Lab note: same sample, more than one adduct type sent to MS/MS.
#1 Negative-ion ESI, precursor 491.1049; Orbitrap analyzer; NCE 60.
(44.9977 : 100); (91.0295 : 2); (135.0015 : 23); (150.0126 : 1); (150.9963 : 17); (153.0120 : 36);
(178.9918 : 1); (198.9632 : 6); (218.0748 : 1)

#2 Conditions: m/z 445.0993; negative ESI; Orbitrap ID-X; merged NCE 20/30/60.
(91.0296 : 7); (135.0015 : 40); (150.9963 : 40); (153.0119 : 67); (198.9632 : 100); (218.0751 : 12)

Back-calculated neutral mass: 446.1067 from 491.1049 as [M+HCOO]-; 446.1066 from 445.0993 as [M-H]-.
1. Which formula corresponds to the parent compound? C20H22N4O4S2
2. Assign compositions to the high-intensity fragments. from the [M-H]- precursor, 198.9632 C6H3N2O2S2-, 135.0015 C6H3N2S-
3. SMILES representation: COc1cccc(CNC(=O)C2CCCN(S(=O)(=O)c3cccc4nsnc34)C2)c1
